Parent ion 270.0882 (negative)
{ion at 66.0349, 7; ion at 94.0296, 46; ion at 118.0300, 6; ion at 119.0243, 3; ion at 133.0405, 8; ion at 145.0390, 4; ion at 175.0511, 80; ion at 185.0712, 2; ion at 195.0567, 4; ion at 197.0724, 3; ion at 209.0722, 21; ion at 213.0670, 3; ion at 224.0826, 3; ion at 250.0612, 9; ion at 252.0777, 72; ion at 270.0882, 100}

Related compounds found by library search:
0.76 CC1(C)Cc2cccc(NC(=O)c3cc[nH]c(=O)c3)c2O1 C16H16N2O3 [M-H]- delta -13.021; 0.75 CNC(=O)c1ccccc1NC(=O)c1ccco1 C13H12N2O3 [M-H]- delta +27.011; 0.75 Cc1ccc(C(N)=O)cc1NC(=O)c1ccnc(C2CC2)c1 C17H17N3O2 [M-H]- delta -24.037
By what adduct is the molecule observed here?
[M-H]-
How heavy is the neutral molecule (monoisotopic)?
271.0957
Candidate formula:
C14H13N3O3
Formula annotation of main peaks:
252.0777 C14H10N3O2-; 175.0511 C9H7N2O2-; 133.0405 C7H5N2O-; 94.0296 C5H4NO-; 66.0349 C4H4N-
Neutral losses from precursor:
H2O (water) to 252.0777
Present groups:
amide; benzene ring; pyridine
What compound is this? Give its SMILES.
CNC(=O)c1ccccc1NC(=O)c1cc[nH]c(=O)c1
Instrument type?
Bruker timsTOF Pro 2
Collision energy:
stepped 20/40/60 eV
CCS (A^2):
160.3
